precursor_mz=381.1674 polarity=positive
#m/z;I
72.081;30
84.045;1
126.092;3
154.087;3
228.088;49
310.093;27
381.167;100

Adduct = [M+H]+
Candidate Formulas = C12H25F4N4O3P (+0.2 ppm), C19H20N6O3 (+1.1 ppm), C19H23ClF2N4 (+5.8 ppm), C24H20N4O (-9.4 ppm); 104 CHNOPSFCl formulas within 10 ppm
Formula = C19H20N6O3
Fragments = 310.093 C15H12N5O3+; 228.088 C11H10N5O+; 154.087 C8H12NO2+; 126.092 C7H12NO+; 72.081 C4H10N+
Smiles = CCCN1CC(C(=O)Nc2ccc(-n3ncc4c(=O)[nH]cnc43)cc2)CC1=O
Instrument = Bruker timsTOF Pro 2
Collision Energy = 20 eV
Ccs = 189.6
